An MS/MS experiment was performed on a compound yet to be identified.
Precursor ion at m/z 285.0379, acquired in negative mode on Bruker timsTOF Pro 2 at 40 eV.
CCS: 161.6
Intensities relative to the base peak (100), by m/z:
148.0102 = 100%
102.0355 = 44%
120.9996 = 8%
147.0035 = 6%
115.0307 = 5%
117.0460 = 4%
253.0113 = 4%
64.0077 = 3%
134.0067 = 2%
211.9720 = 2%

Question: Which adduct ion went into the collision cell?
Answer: [M-H]-
Question: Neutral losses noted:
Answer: CH4O (methanol) to 253.0113
Question: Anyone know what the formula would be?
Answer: C11H14N2O3S2
Question: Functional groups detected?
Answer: methoxy, aniline nitrogen, sulfonamide, benzene ring
Question: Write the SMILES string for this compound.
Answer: COC(C)CS(=O)(=O)Nc1nsc2ccccc12
